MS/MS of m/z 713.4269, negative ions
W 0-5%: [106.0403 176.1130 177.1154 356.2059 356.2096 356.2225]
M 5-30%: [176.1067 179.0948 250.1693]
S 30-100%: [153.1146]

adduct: [2M-H]-
formula: C19H27N5O2
fragments: 250.1693 C12H20N5O-, 179.0948 C8H11N4O-, 176.1067 C11H14NO-, 153.1146 C7H13N4-
groups: urea, benzene ring
name: N-[(5-tert-butyl-1H-1,2,4-triazol-3-yl)methyl]-2,2-dimethyl-2,3,4,5-tetrahydro-1,4-benzoxazepine-4-carboxamide
smiles: CC1(C)CN(C(=O)NCc2n[nH]c(C(C)(C)C)n2)Cc2ccccc2O1
instrument: Bruker timsTOF Pro 2
collision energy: 60 eV
ccs: 269.2
